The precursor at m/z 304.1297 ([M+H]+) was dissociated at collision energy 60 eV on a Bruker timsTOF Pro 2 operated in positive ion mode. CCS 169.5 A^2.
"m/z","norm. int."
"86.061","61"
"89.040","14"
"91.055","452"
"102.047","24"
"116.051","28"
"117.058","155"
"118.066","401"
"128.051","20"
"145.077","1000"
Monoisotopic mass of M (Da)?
303.1219
Parent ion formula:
C15H18N3O4+
Determine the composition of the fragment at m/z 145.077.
C9H9N2+
What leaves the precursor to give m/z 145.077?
C6H9NO4
Based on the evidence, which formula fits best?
C15H17N3O4
What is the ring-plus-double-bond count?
9
Molecular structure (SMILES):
Cn1nc(CC(=O)N2CCOCC2C(=O)O)c2ccccc21
